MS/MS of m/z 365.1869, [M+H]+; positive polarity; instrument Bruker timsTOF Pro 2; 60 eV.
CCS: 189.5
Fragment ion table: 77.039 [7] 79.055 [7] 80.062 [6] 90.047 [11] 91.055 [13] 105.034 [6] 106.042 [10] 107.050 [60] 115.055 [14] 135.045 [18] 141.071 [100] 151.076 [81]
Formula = C22H24N2O3
Groups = methoxy, urea, benzene ring
Smiles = COc1ccc(CNC(=O)N(C)Cc2ccc3ccccc3c2)cc1OC
Name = 3-[(3,4-dimethoxyphenyl)methyl]-1-methyl-1-[(naphthalen-2-yl)methyl]urea
